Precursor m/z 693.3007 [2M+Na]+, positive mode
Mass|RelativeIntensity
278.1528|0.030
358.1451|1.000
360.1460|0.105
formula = C18H25NO3S
rdbe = 7
instrument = Bruker timsTOF Pro 2
collision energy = 60 eV
ccs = 272.2
